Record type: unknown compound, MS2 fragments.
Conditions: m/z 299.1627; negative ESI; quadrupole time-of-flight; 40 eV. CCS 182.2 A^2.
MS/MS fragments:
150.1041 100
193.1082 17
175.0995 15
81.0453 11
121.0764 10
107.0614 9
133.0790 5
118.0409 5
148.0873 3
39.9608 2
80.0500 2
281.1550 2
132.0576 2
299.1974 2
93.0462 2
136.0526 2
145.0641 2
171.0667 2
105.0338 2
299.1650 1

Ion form [M-H]-; neutral M computed as 299.1627 + 1.0073 = 300.1700.
Accurate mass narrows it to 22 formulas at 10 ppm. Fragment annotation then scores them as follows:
C15H20N6O +0.4 ppm, 96%
C12H21FN6O2 -3.4 ppm, 98%
C14H24N2O5 +4.8 ppm, 90%
C13H25N4O2P -5.1 ppm, 98%
C15H25FN2OS +9.4 ppm, 92%
Tie-break: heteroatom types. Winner C15H20N6O (+0.4 ppm, RDBE 9); runner-up C12H21FN6O2 needs more element kinds.
Assign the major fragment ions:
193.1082 C9H13N4O-, loss of C6H6N2
175.0995 C9H11N4-, loss of C6H8N2O
150.1041 C8H12N3-, loss of C7H7N3O
148.0873 C8H10N3-, loss of C7H9N3O
133.0790 C8H9N2-, loss of C7H10N4O
121.0764 C7H9N2-, loss of C8H10N4O
118.0409 C6H4N3-, loss of C9H15N3O
107.0614 C6H7N2-, loss of C9H12N4O
81.0453 C4H5N2-, loss of C11H14N4O
Cleavage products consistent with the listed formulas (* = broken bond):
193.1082 *N1CCCC(c2cc(C(N)=O)[nH]n2)C1
118.0409 *N(*)Cc1cnc(C)cn1
107.0614 *Cc1cnc(C)cn1
81.0453 *c1cnc(*)cn1
On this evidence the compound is 3-{1-[(5-methylpyrazin-2-yl)methyl]piperidin-3-yl}-1H-pyrazole-5-carboxamide (C15H20N6O), SMILES Cc1cnc(CN2CCCC(c3cc(C(N)=O)[nH]n3)C2)cn1.
